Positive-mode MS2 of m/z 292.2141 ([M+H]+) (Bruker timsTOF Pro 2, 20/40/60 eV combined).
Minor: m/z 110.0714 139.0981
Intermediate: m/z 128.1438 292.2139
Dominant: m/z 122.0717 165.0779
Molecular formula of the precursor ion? C15H26N5O+. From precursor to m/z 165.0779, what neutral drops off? C8H17N. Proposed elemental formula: C15H25N5O. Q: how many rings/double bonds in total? 6. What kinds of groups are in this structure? urea. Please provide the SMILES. CC1CC1CN(C(=O)NCc1nnc2n1CCC2)C(C)C. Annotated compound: 3-[(2-methylcyclopropyl)methyl]-3-(propan-2-yl)-1-({5H,6H,7H-pyrrolo[2,1-c][1,2,4]triazol-3-yl}methyl)urea.
